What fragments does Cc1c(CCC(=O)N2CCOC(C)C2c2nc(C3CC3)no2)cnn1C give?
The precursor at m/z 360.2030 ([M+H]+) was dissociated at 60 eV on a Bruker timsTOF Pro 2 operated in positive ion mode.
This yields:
mass/charge	Relative (%)
82.066	3.6
97.076	7.9
100.076	11.9
109.076	100.0
123.092	2.4
151.087	4.6
Collision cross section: 183.3
